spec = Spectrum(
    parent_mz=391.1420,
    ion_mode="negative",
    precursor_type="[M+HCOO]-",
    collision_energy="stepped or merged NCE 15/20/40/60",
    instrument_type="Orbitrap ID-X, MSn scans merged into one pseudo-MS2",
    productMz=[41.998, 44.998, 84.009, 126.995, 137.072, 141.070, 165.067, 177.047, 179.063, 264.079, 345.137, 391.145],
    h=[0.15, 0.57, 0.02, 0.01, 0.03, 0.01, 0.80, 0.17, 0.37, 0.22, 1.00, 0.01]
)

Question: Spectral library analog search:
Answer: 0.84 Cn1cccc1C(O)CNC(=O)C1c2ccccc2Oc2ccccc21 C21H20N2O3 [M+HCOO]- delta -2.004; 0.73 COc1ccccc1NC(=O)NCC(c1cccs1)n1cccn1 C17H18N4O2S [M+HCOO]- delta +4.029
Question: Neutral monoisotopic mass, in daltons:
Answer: 346.1448
Question: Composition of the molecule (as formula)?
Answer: C19H23ClN2O2
Question: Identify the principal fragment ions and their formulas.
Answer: 345.137 C19H22ClN2O2-, 264.079 C14H15ClNO2-, 179.063 C11H12Cl-, 177.047 C11H10Cl-, 165.067 C8H9N2O2-, 41.998 CNO-
Question: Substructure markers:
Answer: 41.998 = cyanate
Question: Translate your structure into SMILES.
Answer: Cn1cccc1C(O)CNC(=O)C1(c2ccc(Cl)cc2)CCCC1
